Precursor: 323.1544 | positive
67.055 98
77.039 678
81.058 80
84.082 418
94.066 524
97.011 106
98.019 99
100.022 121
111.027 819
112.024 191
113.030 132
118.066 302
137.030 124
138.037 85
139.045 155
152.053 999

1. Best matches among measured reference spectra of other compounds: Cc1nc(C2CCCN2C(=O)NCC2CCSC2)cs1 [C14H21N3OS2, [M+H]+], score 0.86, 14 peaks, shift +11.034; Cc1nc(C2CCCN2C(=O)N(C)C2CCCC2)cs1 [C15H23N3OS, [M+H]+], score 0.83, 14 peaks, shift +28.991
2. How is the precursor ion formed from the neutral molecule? [M+H]+
3. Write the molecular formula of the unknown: C15H22N4O2S
4. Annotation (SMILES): C1CC(c2csc(C)n2)N(C(=O)NC2C(=O)NCCC2C)C1
5. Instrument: Bruker timsTOF Pro 2
6. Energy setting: 60 eV
7. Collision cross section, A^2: 173.0
